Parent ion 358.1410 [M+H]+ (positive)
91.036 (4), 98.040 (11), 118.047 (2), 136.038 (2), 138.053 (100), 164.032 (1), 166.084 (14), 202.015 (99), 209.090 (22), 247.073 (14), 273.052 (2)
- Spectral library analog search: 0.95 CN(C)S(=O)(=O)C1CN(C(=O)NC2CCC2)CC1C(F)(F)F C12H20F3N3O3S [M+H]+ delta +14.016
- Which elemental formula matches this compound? C13H22F3N3O3S
- Annotated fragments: 247.073 C7H14F3N2O2S+, 209.090 C8H12F3N2O+, 202.015 C5H7F3NO2S+, 138.053 C5H7F3N+, 91.036 C4H5F2+
- Unsaturation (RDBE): 3
- In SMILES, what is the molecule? CCC=CCNC(=O)N1CC(C(F)(F)F)C(S(=O)(=O)N(C)C)C1
- Instrument: Bruker timsTOF Pro 2
- Which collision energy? 40 eV
- Collision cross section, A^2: 175.6
